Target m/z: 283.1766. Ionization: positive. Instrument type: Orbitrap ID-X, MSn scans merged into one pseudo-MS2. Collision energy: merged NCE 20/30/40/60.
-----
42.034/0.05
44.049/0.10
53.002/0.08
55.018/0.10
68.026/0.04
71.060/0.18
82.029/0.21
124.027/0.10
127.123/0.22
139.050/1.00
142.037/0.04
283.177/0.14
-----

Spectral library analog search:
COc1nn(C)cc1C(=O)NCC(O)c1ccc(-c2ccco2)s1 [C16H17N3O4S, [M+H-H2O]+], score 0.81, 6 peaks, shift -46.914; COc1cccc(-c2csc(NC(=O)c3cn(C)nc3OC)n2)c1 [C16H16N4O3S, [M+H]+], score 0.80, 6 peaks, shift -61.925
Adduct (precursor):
[M+H]+
Neutral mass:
282.1692
Formula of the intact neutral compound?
C13H22N4O3
Present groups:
amide; alcohol; methoxy; tertiary amine; piperazine; pyrazole
Inferred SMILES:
COc1nn(C)cc1C(=O)N1CCN(CC(C)O)CC1
